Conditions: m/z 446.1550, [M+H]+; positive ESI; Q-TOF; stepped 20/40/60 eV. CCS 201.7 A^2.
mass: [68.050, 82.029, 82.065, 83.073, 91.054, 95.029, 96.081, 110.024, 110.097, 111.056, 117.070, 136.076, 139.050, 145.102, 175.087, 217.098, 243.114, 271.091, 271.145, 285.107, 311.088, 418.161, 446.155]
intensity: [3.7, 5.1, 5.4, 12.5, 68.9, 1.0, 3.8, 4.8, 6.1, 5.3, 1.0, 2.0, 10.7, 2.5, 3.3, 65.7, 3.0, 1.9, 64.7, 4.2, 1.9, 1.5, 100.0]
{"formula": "C22H24FN3O4S", "diagnostic_ions": "91.054 = benzyl/tropylium", "smiles": "C1C(=O)N(Cc2ccccc2)C(=O)C1N1CCC(NS(=O)(=O)c2ccc(F)cc2)CC1"}
